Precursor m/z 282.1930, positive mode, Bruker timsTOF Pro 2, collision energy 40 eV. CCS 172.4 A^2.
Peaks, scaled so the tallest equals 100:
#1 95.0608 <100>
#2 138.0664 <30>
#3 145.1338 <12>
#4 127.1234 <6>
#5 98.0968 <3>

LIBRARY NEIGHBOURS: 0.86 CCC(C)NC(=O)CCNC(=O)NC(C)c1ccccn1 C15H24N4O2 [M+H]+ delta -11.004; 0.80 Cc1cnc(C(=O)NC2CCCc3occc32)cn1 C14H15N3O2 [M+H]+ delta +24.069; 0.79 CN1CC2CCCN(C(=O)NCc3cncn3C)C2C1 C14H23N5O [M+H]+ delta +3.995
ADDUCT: [M+H]+
FORMULA: C13H23N5O2
FRAGMENTS: 145.1338 C7H17N2O+; 138.0664 C6H8N3O+; 127.1234 C7H15N2+; 95.0608 C5H7N2+
NAME: 4-[(2R)-2-hydroxypropyl]-N-[(1-methyl-1H-imidazol-2-yl)methyl]piperazine-1-carboxamide
SMILES: CC(O)CN1CCN(C(=O)NCc2nccn2C)CC1
